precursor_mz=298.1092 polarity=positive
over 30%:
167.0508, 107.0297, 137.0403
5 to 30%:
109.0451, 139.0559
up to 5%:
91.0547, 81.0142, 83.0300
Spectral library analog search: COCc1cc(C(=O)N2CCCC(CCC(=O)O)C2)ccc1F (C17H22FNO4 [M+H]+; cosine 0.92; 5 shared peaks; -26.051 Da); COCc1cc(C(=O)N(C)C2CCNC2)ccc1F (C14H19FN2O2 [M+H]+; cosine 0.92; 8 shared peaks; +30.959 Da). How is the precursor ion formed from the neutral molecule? [M+H]+. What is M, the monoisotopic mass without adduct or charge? 297.1013. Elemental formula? C14H16FNO5. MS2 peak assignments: 167.0508 C9H8FO2+; 139.0559 C8H8FO+; 137.0403 C8H6FO+; 109.0451 C7H6F+; 107.0297 C7H4F+. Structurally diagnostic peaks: 109.0451 = fluorobenzyl. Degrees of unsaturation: 7. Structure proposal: COCc1cc(C(=O)N2CCOC(C(=O)O)C2)ccc1F. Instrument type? Bruker timsTOF Pro 2. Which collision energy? 40 eV. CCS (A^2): 165.0.
